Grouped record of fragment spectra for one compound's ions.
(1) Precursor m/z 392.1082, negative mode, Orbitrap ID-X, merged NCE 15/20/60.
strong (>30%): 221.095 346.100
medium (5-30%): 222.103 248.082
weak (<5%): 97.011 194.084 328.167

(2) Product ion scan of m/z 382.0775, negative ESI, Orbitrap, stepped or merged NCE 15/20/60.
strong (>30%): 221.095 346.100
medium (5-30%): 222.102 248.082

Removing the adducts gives 347.1100 from 392.1082 as [M+HCOO]-, 347.1081 from 382.0775 as [M+Cl]-.
Candidate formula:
C20H17N3OS
Top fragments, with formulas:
from the [M+Cl]- precursor, 346.100 C20H16N3OS-; 248.082 C15H10N3O-; 222.102 C14H12N3-; 221.095 C14H11N3-
Please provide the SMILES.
Cc1ccc2nc(-c3ccc(NC(=O)Cc4cccs4)cc3)[nH]c2c1
Identity:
N-[4-(5-methyl-1H-benzimidazol-2-yl)phenyl]-2-(2-thienyl)acetamide
